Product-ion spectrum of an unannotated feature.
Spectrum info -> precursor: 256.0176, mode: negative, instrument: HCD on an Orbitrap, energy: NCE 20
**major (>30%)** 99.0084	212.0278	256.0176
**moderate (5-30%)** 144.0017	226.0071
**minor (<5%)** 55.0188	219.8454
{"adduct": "[M-H]-", "neutral_mass": "257.0255", "fragments": "226.0071 C10H6ClFNO2-; 212.0278 C10H8ClFNO-; 144.0017 C6H4ClFN-; 99.0084 C4H3O3-", "formula": "C11H9ClFNO3", "groups": "carboxylic acid, lactam, benzene ring, aryl fluoride, aryl chloride", "name": "1-(4-chloro-3-fluorophenyl)-5-oxopyrrolidine-3-carboxylic acid", "smiles": "O=C(O)C1CC(=O)N(c2ccc(Cl)c(F)c2)C1"}
